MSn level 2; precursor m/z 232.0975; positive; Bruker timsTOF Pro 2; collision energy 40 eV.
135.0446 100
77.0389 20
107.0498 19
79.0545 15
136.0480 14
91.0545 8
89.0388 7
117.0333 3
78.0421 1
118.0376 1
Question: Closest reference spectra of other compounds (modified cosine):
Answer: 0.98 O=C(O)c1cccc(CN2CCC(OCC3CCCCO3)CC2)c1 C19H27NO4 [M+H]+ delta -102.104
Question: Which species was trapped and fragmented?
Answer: [M+H-CH3OH]+
Question: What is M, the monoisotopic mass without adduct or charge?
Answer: 263.1158
Question: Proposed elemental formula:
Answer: C14H17NO4
Question: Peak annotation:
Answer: 135.0446 C8H7O2+, 107.0498 C7H7O+, 77.0389 C6H5+
Question: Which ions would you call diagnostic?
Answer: 91.0545 = benzyl/tropylium, 77.0389 = phenyl
Question: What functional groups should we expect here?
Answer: carboxylic acid; amide; methoxy; benzene ring
Question: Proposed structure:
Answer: COC(C(=O)NCc1cccc(C(=O)O)c1)C1CC1
